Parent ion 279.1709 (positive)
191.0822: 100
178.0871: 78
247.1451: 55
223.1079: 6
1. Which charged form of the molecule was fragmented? [M+H]+
2. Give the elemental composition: C15H22N2O3
3. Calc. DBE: 6
4. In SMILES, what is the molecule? COC(=O)c1ccc(C)c(NCC(=O)NC(C)(C)C)c1
5. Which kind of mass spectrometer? Bruker timsTOF Pro 2
6. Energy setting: 20 eV
7. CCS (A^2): 172.9
